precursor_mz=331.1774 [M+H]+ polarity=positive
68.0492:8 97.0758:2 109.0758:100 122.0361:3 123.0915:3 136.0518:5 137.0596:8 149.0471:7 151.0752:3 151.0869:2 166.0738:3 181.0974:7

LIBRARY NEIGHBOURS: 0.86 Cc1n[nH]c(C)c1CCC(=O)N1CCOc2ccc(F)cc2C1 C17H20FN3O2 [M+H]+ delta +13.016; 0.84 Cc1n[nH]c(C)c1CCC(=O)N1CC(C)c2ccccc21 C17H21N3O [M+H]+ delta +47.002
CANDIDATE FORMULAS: C9H24ClFN8O2 (+2.0 ppm), C17H22N4O3 (+2.8 ppm), C17H30O2S2 (+4.2 ppm), C15H19FN8 (-4.7 ppm), C9H26N6O5S (+4.8 ppm); 19 CHNOPSFCl formulas within 5 ppm
FORMULA: C17H22N4O3
FRAGMENTS: 149.0471 C8H7NO2+, 137.0596 C8H9O2+, 109.0758 C6H9N2+
SMILES: O(C)c1cccc(C=NNC(=O)CCc2c(C)n[nH]c2C)c1OC
INSTRUMENT: Orbitrap ID-X
COLLISION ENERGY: 60% (normalized)
